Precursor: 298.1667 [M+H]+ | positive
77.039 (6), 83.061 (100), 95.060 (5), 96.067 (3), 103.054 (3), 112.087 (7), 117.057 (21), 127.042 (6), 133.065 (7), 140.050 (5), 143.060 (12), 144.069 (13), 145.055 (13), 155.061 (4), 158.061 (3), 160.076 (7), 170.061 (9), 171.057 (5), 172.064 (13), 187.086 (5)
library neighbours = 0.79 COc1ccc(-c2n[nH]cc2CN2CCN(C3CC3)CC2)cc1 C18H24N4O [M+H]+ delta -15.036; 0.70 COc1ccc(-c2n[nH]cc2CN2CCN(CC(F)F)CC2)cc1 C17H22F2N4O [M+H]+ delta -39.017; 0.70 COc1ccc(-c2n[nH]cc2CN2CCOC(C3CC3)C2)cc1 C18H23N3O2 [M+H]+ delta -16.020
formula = C16H19N5O
fragments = 144.069 C9H8N2+, 143.060 C9H7N2+, 83.061 C4H7N2+
smiles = COc1ccc(-c2n[nH]cc2CNCc2cncn2C)cc1
instrument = Bruker timsTOF Pro 2
collision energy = 60 eV
ccs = 166.0
